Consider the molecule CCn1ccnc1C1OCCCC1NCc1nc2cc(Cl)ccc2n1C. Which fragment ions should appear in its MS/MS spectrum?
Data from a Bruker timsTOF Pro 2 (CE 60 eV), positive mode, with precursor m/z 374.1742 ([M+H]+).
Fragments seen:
strong (>30%): 81.045 82.053 109.077 110.085 151.088 179.038 179.119
medium (5-30%): 95.061 111.092 121.077 123.093 137.072 144.069 149.108 167.038
Collision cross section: 189.5
